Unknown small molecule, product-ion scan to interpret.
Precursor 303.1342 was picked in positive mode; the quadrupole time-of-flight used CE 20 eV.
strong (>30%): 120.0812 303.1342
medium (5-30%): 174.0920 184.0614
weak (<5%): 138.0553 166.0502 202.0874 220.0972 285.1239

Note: [M+H]+ assumed; M = 303.1342 - 1.0073 = 302.1269 Da.
Mass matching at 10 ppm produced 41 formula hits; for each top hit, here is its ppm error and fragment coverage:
C16H18N2O4 +0.9 ppm, 100%
C9H18N8O2S -1.4 ppm, 100%
C14H20F2N2OS +1.6 ppm, 97%
C11H19ClN6O2 +3.7 ppm, 94%
C10H19N6O3P +4.3 ppm, 92%
Result: C16H18N2O4 (+0.9 ppm, RDBE 9). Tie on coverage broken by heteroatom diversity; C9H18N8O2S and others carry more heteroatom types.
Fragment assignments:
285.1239 C16H17N2O3+, loss of water (H2O)
202.0874 C12H12NO2+, loss of C4H7NO2
184.0614 C8H10NO4+, loss of C8H9N
174.0920 C11H12NO+, loss of C5H7NO3
120.0812 C8H10N+, loss of C8H9NO4
Answer: C16H18N2O4, Cc1ccc(N2CC(C(=O)NC3(C(=O)O)CC3)CC2=O)cc1
